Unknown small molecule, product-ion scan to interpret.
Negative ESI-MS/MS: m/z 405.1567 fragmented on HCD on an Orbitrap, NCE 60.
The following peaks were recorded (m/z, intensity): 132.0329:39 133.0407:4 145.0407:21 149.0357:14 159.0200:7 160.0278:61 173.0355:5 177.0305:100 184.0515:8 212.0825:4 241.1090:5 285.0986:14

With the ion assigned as [M-H]-, the free molecule has mass 405.1567 + 1.0073 = 406.1640.
Formula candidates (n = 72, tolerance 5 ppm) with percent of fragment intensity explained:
C22H22N4O4 -0.3 ppm, 100%
C12H20F2N10O4 +0.7 ppm, 97%
C16H23N8O3P +2.2 ppm, 100%
Parsimony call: C22H22N4O4 (-0.3 ppm, RDBE 14) beats C16H23N8O3P, which covers the fragments equally but needs more heteroatom kinds.
Here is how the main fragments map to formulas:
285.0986 C14H13N4O3-, loss of C8H8O
184.0515 C10H6N3O-, loss of C12H15NO3
160.0278 C8H4N2O2-, loss of C14H17N2O2
145.0407 C8H5N2O-, loss of C14H16N2O3
132.0329 C7H4N2O-, loss of C15H17N2O3
Candidate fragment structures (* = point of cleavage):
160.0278 *Oc1ccnc2[nH]cc(C(*)=O)c12
145.0407 *c1c[nH]c2nccc(OC)c12
132.0329 *Oc1ccnc2[nH]cc(*)c12
Answer: C22H22N4O4, COc1ccnc2[nH]cc(C(=O)C(=O)N3CCN(C(=O)c4ccccc4)CC3C)c12
